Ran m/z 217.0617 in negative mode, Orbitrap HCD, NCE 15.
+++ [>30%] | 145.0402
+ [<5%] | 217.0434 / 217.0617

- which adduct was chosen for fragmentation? [M-H]-
- Calc. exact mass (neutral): 218.0691
- Molecular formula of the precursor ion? C11H9N2O3-
- Main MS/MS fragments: 145.0402 C8H5N2O-
- Formula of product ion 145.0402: C8H5N2O-
- If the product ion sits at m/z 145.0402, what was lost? C3H4O2
- Formula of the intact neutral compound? C11H10N2O3
- rdbe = 8
- Functional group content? carboxylic acid, benzene ring
- Canonical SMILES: O=C(O)CCn1ncc(=O)c2ccccc21
